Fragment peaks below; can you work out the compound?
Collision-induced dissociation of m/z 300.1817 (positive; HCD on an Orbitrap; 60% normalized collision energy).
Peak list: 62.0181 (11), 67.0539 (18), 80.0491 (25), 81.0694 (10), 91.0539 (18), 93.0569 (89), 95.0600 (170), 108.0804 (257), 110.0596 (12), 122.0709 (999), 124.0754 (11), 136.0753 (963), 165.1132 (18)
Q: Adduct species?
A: [M+H]+
Q: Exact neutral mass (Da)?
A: 299.1746
Q: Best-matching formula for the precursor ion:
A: C16H22N5O+
Q: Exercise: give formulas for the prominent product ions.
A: 136.0753 C8H10NO+, 122.0709 C6H8N3+, 108.0804 C7H10N+, 93.0569 C6H7N+
Q: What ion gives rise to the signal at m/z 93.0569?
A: C6H7N+
Q: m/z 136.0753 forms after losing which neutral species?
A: C8H12N4
Q: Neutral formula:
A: C16H21N5O
Q: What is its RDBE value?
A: 9
Q: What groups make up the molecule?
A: tertiary amine, aniline nitrogen, pyridine, pyrimidine
Q: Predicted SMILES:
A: Cc1cc(C)c(CNc2ncnc3c2CN(C)CC3)c(=O)[nH]1
